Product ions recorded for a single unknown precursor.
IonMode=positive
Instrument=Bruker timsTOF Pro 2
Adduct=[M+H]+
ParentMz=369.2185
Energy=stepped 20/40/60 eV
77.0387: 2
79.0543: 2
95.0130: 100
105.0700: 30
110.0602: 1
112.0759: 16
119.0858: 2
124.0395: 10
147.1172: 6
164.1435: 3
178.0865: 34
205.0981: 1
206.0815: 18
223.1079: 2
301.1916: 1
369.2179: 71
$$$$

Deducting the [M+H]+ adduct from the precursor gives 369.2185 - 1.0073 = 368.2112 Da.
Of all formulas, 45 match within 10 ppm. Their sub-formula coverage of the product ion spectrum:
C19H29FN2O4 +0.2 ppm, 99%
C22H28N2O3 +3.3 ppm, 99%
C19H32N2O3S -5.8 ppm, 99%
Fragment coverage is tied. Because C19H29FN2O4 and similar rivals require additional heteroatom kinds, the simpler C22H28N2O3 is chosen (+3.3 ppm; RDBE 10).
Proposed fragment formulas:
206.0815 C11H12NO3+, loss of C11H17N
178.0865 C10H12NO2+, loss of C12H17NO
147.1172 C11H15+, loss of C11H14N2O3
124.0395 C6H6NO2+, loss of C16H23NO
112.0759 C6H10NO+, loss of C16H19NO2
95.0130 C5H3O2+, loss of C17H26N2O
Cleavage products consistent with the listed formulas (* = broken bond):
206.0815 *C(=O)C1CCN(C(=O)c2ccco2)CC1
178.0865 *C1CCN(C(=O)c2ccco2)CC1
147.1172 *CC(C)(C)c1cccc(C)c1
95.0130 *C(=O)c1ccco1
Everything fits Cc1cccc(C(C)(C)CNC(=O)C2CCN(C(=O)c3ccco3)CC2)c1, a C22H28N2O3 molecule.
